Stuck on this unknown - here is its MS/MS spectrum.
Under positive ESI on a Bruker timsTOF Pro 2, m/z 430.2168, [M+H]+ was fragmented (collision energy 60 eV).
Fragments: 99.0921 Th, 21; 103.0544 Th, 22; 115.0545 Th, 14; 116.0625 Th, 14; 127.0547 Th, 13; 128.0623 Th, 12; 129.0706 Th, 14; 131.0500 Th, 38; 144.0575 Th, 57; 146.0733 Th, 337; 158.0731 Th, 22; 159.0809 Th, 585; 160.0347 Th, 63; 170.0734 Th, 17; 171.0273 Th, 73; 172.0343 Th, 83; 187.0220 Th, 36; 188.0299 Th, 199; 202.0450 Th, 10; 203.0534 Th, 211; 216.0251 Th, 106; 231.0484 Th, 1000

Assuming [M+H]+, what neutral mass results? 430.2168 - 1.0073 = 429.2095 Da.
Of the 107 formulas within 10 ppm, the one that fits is C23H31N3O3S (+2.1 ppm, RDBE 10).
Which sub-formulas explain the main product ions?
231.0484 C13H11O2S+, loss of C10H21N3O
203.0534 C12H11OS+, loss of C11H21N3O2
187.0220 C11H7OS+, loss of C12H25N3O2
172.0343 C11H8S+, loss of C12H24N3O3
171.0273 C11H7S+, loss of C12H25N3O3
160.0347 C10H8S+, loss of C13H24N3O3
Assign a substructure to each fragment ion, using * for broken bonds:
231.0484 *C(=O)c1cc(-c2ccc(OC)cc2)c(C)s1
203.0534 *c1cc(-c2ccc(OC)cc2)c(C)s1
172.0343 *c1ccc(-c2cc(*)sc2C)cc1
171.0273 *c1ccc(-c2cc(*)sc2C)cc1
Spectrum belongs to N-(butan-2-yl)-2-{4-[4-(4-methoxyphenyl)-5-methylthiophene-2-carbonyl]piperazin-1-yl}acetamide (C23H31N3O3S); structure given as CCC(C)NC(=O)CN1CCN(C(=O)c2cc(-c3ccc(OC)cc3)c(C)s2)CC1.
